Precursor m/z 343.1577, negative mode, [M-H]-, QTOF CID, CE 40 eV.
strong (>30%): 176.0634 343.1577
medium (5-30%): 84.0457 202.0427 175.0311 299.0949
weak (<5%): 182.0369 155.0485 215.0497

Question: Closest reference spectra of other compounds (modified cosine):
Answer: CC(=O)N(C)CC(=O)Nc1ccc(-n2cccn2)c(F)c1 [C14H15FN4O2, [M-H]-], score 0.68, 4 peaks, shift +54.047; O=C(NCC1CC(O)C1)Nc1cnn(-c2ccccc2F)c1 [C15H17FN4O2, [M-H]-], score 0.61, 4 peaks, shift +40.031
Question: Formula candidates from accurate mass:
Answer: C9H23F2N8O2P (0.0 ppm), C18H21FN4O2 (+0.4 ppm), C16H20F4N4 (+7.5 ppm); 51 CHNOPSFCl formulas within 10 ppm
Question: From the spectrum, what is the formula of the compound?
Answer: C18H21FN4O2
Question: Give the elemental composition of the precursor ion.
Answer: C18H20FN4O2-
Question: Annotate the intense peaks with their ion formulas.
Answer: 299.0949 C15H12FN4O2-, 202.0427 C10H5FN3O-, 176.0634 C9H7FN3-, 84.0457 C4H6NO-
Question: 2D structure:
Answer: CC(C)C(C(=O)Nc1ccc(-n2cccn2)c(F)c1)N1CCCC1=O
